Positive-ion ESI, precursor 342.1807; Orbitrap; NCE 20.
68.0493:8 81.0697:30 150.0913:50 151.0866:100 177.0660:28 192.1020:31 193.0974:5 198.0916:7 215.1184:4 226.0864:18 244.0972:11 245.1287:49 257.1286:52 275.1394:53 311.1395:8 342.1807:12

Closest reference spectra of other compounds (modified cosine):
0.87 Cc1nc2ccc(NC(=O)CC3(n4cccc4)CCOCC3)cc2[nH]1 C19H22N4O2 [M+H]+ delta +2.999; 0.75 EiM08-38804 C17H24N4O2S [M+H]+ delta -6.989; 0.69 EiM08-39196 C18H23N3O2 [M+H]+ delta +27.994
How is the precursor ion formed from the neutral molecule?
[M+H]+
Candidate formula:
C19H23N3O3
Assigned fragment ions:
275.1394 C15H19N2O3+; 257.1286 C15H17N2O2+; 151.0866 C8H11N2O+
Annotation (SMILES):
c1ccc(C(=O)NC)cc1NC(=O)CC1(n2cccc2)CCOCC1
